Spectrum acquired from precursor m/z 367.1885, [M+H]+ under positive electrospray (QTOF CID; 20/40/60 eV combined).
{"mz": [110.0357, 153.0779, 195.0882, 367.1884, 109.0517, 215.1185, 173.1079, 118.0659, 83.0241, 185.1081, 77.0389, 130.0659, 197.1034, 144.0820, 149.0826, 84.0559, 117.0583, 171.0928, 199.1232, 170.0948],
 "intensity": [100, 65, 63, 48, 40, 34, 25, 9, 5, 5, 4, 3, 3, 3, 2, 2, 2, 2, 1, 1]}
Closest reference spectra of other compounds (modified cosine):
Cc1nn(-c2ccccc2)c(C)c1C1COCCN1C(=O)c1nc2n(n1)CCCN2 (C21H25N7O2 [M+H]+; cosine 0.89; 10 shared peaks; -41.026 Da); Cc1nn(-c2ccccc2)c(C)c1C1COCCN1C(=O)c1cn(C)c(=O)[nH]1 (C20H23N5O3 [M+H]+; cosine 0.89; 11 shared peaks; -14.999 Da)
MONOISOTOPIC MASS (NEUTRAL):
366.1804
Provide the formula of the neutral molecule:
C19H22N6O2
Top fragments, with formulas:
195.0882 C8H11N4O2+; 153.0779 C6H9N4O+; 110.0357 C4H4N3O+
In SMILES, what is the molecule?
c1(C)c(C2COCCN2C(=O)c2ncn(C)n2)c(C)nn1-c1ccccc1
